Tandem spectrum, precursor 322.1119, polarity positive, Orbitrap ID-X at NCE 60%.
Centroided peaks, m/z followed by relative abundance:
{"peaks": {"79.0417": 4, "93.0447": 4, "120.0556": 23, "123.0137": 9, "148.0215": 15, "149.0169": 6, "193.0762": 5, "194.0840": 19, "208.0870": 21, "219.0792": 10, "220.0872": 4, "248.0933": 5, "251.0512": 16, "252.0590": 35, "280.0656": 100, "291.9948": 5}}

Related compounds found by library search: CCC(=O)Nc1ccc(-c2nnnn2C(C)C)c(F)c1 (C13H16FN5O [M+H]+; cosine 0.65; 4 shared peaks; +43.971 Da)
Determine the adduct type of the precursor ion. [M+H]+
exact_mass_neutral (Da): 321.1048
Formula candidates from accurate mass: C8H19Cl2F2N7 (-0.3 ppm), C17H15N5S (-0.6 ppm), C16H17ClFN3O (+0.6 ppm), C15H17FN3O2P (+1.2 ppm), C8H15F4N5O4 (-4.3 ppm); 24 CHNOPSFCl formulas within 5 ppm
Formula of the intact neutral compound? C17H15N5S
Major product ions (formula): 280.0656 C14H10N5S+, 248.0933 C14H10N5+, 79.0417 C5H5N+
What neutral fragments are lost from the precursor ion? C3H6 (propene) to 280.0656
Which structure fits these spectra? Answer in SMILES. CCCSc1nc2ccccc2c2nc(-c3cccnc3)nn12
Name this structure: 5-(propylthio)-2-pyridin-3-yl[1,2,4]triazolo[1,5-c]quinazoline
